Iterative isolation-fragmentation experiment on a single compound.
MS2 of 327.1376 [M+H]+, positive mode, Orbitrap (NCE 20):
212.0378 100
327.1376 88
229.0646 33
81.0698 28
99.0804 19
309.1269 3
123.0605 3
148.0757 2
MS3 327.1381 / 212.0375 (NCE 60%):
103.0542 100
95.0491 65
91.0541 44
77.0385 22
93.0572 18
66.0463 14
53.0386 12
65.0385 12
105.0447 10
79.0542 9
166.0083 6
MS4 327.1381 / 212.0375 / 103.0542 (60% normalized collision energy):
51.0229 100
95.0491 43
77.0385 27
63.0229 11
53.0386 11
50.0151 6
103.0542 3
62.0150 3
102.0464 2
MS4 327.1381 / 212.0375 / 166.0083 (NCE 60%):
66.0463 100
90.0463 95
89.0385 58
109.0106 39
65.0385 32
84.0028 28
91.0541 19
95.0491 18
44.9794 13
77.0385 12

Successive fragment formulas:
C15H23N2O4S+, minus C6H13NO gives C9H10NO3S+, minus CH3NO3S gives C8H7+
C15H23N2O4S+, minus C6H13NO gives C9H10NO3S+, minus CH4NO gives C8H6O2S+
1. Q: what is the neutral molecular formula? C15H22N2O4S
2. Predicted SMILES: NS(=O)(=O)c1cc(C(=O)NC2CCCOCC2)cc(C)c1C
